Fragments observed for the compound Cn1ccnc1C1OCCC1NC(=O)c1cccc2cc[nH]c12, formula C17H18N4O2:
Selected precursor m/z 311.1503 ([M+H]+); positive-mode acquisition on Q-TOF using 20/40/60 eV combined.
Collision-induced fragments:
Faint (<5%) | 238.0984; 138.1037 [C7H12N3+]; 123.0564 [C6H7N2O+]; 83.0611 [C4H7N2+]
Moderate (5-30%) | 293.1405 [C17H17N4O+]; 168.1142 [C8H14N3O+]; 150.1036 [C8H12N3+]; 123.0927 [C7H11N2+]; 89.0392
Intense (>30%) | 311.1510 [C17H19N4O2+]; 144.0456 [C9H6NO+]; 116.0505 [C8H6N+]
Collision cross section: 175.1
